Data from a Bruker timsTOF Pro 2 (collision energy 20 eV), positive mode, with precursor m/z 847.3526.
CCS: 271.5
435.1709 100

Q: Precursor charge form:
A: [2M+Na]+
Q: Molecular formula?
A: C20H26F2N2O5
